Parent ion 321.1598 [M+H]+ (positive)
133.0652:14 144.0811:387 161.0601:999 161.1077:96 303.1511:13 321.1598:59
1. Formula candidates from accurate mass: C20H20N2O2 (+0.1 ppm), C17H24ClF3 (+2.1 ppm), C13H17FN8O (+5.0 ppm); 18 CHNOPSFCl formulas within 5 ppm
2. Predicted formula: C20H20N2O2
3. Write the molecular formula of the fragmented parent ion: C20H21N2O2+
4. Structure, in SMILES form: O=C(CCC(=O)c1ccccc1)NCCc1c[nH]c2ccccc12
5. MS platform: Orbitrap ID-X
6. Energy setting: NCE 20%
